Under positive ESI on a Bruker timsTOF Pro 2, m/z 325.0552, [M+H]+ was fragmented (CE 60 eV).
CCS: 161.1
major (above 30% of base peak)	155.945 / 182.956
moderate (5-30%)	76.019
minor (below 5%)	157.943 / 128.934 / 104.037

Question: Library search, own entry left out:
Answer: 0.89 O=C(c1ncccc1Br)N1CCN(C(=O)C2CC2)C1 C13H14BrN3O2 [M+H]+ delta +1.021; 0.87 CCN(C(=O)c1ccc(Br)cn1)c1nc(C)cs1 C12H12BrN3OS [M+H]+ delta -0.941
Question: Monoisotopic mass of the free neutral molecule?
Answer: 324.0473
Question: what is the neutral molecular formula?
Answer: C14H17BrN2O2
Question: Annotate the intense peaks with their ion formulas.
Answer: 182.956 C6H4BrN2+, 155.945 C5H3BrN+, 76.019 C5H2N+
Question: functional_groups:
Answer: amide; pyridine; morpholine; aryl bromide
Question: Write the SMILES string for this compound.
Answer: Brc1cccnc1C(=O)N1CCOC2CCCCC21
